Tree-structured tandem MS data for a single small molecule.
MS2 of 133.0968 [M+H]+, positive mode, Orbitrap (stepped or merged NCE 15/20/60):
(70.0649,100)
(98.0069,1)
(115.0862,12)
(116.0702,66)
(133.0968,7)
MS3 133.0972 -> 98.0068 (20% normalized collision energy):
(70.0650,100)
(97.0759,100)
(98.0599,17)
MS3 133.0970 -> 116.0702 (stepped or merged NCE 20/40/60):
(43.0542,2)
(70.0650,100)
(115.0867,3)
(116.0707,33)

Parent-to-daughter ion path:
C5H13N2O2+ -(H3N)-> C5H10NO2+
Formula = C5H12N2O2
Class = Amino acids, peptides, and analogues
Name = L-ornithine
Smiles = NCCCC(N)C(=O)O
